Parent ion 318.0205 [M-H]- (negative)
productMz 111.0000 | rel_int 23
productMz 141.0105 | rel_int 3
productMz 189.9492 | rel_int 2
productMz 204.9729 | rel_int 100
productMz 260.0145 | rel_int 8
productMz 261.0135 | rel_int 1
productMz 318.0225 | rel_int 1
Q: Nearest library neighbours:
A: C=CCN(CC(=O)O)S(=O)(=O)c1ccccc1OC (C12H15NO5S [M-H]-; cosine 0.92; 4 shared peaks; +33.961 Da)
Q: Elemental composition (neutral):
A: C12H14ClNO5S
Q: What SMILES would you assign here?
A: C=CCN(CC(=O)O)S(=O)(=O)c1ccc(OC)c(Cl)c1
Q: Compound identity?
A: 2-[N-(prop-2-en-1-yl)-3-chloro-4-methoxybenzenesulfonamido]acetic acid
Q: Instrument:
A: Bruker timsTOF Pro 2
Q: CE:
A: stepped 20/40/60 eV
Q: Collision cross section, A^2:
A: 173.8
